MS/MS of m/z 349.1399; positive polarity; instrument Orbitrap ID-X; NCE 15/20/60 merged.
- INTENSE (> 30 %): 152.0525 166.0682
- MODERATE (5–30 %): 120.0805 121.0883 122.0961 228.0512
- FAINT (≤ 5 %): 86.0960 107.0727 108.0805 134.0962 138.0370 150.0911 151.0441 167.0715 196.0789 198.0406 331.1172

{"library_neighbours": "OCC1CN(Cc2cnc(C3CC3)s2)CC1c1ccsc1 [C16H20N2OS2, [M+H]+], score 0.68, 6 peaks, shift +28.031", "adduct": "[M+H]+", "neutral_mass": "348.1330", "formula": "C18H24N2OS2", "groups": "aniline nitrogen, thioether, benzene ring", "smiles": "CN(C)c1ccc(SCOCSc2ccc(N(C)C)cc2)cc1"}
